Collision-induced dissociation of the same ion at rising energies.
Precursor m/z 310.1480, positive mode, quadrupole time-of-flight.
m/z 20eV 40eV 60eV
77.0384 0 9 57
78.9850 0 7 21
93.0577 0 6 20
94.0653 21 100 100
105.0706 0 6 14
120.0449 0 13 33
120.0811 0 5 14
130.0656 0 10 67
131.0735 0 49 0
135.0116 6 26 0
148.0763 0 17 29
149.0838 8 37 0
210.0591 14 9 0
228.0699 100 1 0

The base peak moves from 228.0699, C10H14NO3S+, at the lowest energy to 94.0653, C6H8N+, at the highest.
Q: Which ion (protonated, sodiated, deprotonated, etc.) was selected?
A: [M+H]+
Q: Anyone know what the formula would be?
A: C16H23NO3S
Q: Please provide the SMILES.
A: CC(C(=O)N(c1ccccc1)C1CCCCC1)S(C)(=O)=O
